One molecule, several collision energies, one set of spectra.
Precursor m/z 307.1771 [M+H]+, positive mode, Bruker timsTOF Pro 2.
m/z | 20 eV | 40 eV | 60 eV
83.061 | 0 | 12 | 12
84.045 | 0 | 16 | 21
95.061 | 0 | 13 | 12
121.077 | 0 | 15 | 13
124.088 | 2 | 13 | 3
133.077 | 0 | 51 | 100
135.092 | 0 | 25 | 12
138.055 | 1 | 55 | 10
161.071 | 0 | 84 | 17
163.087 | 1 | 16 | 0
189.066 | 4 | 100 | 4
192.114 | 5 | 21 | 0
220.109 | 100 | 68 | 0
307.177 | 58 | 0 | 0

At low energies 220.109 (C11H14N3O2+) dominates the spectrum; 133.077 (C8H9N2+) does so at high energies.
fragments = 220.109 C11H14N3O2+, 192.114 C10H14N3O+, 189.066 C10H9N2O2+, 163.087 C9H11N2O+, 161.071 C9H9N2O+, 138.055 C7H8NO2+, 135.092 C8H11N2+, 133.077 C8H9N2+
formula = C15H22N4O3
smiles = CN1C(=O)CCC(C(=O)N2CCCCO2)C1c1nccn1C
